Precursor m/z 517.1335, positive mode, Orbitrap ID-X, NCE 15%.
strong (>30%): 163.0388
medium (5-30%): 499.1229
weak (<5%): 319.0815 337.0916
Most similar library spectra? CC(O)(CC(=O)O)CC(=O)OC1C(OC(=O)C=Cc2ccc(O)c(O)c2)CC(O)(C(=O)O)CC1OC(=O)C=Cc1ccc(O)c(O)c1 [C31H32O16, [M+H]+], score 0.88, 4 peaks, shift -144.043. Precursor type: [M+H]+. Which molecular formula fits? C25H24O12. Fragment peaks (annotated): 499.1229 C25H23O11+, 163.0388 C9H7O3+. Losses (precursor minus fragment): H2O (water) to 499.1229. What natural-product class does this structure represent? Shikimates and Phenylpropanoids / Phenylpropanoids (C6-C3) / Cinnamic acids and derivatives. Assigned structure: O=C(C=Cc1ccc(O)c(O)c1)OC1C(O)CC(OC(=O)C=Cc2ccc(O)c(O)c2)(C(=O)O)CC1O. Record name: 1,4-Dicaffeoylquinic acid.
